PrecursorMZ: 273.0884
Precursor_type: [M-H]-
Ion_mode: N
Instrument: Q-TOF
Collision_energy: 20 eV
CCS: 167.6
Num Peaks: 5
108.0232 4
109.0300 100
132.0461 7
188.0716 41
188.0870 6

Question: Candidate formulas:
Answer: C14H14N2O4 (+1.2 ppm), C11H15FN2O5 (-3.0 ppm), C7H19FN4O2S2 (+8.5 ppm), C7H19N2O7P (+9.8 ppm); 33 CHNOPSFCl formulas within 10 ppm
Question: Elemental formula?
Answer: C14H14N2O4
Question: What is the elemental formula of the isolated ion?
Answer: C14H13N2O4-
Question: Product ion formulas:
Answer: 132.0461 C8H6NO-; 109.0300 C6H5O2-; 108.0232 C6H4O2-
Question: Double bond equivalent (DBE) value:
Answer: 9
Question: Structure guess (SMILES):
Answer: Cc1cc(C(=O)NCC2COc3ccccc3O2)on1
